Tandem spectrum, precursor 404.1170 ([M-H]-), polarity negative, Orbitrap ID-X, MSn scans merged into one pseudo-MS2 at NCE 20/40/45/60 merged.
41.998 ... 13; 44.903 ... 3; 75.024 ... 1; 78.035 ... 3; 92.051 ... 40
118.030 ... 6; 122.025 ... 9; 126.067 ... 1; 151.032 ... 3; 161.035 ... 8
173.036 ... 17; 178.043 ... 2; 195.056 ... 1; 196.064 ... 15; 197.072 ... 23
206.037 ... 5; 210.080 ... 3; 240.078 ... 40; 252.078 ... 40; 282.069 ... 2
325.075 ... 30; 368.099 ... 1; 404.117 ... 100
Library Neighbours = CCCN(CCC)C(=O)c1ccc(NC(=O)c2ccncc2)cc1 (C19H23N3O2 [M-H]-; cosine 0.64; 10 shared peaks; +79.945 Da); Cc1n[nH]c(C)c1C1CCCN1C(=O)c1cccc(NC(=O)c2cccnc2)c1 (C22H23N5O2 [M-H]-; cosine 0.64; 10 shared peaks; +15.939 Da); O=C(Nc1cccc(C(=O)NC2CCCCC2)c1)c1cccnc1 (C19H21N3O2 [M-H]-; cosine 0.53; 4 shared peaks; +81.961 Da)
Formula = C23H20ClN3O2
Precursor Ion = C23H19ClN3O2-
Diagnostic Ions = 41.998 = cyanate
Rdbe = 15
Smiles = O=C(NCC1(c2ccc(Cl)cc2)CC1)c1ccc(NC(=O)c2ccncc2)cc1
